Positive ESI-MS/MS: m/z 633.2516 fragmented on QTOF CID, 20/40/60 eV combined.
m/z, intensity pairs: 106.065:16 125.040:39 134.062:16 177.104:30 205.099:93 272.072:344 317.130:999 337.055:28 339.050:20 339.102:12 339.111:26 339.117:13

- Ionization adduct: [2M+H]+
- Neutral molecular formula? C17H17FN2O3
- Formula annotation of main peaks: 317.130 C17H18FN2O3+; 272.072 C15H11FNO3+
- Structure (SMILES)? CCNC(=O)c1cccc(NC(=O)COc2ccccc2F)c1
